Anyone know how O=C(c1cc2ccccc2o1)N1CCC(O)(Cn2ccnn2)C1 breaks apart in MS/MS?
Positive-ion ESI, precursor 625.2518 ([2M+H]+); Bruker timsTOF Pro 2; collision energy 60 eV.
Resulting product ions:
145.0292 / 100 = C9H5O2+; 162.0557 / 12 = C9H8NO2+; 195.0883 / 3 = C8H11N4O2+; 214.0871 / 7 = C13H12NO2+; 226.0867 / 3 = C14H12NO2+; 230.0826 / 4 = C13H12NO3+; 313.1302 / 5 = C16H17N4O3+
